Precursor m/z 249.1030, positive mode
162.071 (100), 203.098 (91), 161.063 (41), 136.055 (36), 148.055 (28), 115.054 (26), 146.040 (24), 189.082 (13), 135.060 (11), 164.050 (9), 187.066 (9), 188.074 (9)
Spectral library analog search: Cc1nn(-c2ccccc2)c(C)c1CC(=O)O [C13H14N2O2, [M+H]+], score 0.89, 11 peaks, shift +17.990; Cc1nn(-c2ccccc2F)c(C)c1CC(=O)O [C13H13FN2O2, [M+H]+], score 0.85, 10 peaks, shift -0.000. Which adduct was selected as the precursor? [M+H]+. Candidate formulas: C13H13FN2O2 (-1.5 ppm), C5H15ClF2N6O (-2.7 ppm), C6H13FN8S (-4.3 ppm), C6H10F2N8O (+4.7 ppm); 10 CHNOPSFCl formulas within 5 ppm. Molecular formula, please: C13H13FN2O2. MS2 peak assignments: 203.098 C12H12FN2+; 189.082 C11H10FN2+; 188.074 C11H9FN2+; 187.066 C11H8FN2+. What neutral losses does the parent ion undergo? CH2O2 (formic acid (or H2O + CO)) to 203.098, C2H4O2 (acetic acid) to 189.082. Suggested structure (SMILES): Cc1nn(-c2ccc(F)cc2)c(C)c1CC(=O)O. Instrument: Orbitrap ID-X. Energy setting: NCE 60%.
